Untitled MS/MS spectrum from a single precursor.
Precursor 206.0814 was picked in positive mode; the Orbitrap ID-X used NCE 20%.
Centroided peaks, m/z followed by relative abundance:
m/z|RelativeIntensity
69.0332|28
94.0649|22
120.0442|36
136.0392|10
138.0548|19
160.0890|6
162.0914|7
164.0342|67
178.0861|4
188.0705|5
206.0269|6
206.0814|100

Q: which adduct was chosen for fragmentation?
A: [M+H]+
Q: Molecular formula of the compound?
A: C11H11NO3
Q: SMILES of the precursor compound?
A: O=C(O)c1ccc(NC(=O)C2CC2)cc1
